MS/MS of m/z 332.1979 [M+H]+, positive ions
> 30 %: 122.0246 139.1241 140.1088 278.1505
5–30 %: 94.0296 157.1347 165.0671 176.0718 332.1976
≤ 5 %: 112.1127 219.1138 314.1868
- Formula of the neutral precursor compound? C18H25N3O3
- Product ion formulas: 278.1505 C14H20N3O3+, 176.0718 C10H10NO2+, 140.1088 C8H14NO+, 139.1241 C8H15N2+, 122.0246 C6H4NO2+
- Report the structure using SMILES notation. O=C(NCCN1CCCCCC1=O)c1ccc(OCC2CC2)nc1
- What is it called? 6-(cyclopropylmethoxy)-N-[2-(2-oxoazepan-1-yl)ethyl]pyridine-3-carboxamide
- Instrument: Bruker timsTOF Pro 2
- Energy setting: stepped 20/40/60 eV
- CCS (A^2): 189.6
